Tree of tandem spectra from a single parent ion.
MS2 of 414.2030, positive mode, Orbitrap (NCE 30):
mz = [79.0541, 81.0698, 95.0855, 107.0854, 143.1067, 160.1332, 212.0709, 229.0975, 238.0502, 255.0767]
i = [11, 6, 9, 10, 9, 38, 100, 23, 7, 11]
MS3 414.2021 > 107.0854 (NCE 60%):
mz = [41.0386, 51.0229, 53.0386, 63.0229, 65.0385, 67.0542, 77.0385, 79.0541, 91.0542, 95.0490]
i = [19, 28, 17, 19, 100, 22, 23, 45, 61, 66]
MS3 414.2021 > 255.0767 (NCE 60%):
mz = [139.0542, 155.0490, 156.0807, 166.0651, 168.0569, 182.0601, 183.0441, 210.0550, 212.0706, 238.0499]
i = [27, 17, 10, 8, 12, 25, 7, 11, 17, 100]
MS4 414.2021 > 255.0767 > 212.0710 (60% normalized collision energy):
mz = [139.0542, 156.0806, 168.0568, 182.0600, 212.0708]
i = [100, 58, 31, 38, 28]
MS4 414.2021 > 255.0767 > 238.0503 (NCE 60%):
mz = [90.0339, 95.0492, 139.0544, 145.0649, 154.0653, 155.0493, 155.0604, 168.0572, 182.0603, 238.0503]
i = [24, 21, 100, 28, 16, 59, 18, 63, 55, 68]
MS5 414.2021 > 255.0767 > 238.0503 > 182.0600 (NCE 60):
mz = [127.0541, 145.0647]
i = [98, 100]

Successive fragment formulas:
C22H28N3O5+ -(C14H17N3O5)-> C8H11+
C22H28N3O5+ -(C8H17NO2)-> C14H11N2O3+ -(CHNO)-> C13H10NO2+
C22H28N3O5+ -(C8H17NO2)-> C14H11N2O3+ -(H3N)-> C14H8NO3+ -(C2O2)-> C12H8NO+
1. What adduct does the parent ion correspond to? [M+H]+
2. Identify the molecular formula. C22H27N3O5
3. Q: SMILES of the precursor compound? NC(=O)c1ccccc1Oc1ccc(NC(=O)NC(CCO)C2CCOCC2)cc1
